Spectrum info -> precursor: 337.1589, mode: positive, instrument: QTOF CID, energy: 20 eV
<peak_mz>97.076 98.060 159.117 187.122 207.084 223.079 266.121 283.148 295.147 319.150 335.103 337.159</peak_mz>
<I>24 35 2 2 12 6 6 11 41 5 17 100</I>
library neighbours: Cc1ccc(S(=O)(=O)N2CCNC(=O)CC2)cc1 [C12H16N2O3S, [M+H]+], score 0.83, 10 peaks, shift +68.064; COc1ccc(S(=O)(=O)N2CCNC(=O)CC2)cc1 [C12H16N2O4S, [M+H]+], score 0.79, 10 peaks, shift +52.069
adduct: [M+H]+
formula: C17H24N2O3S
precursor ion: C17H25N2O3S+
smiles: O=C1CCN(S(=O)(=O)c2ccc(C3CCCCC3)cc2)CCN1
name: 1-(4-cyclohexylbenzenesulfonyl)-1,4-diazepan-5-one
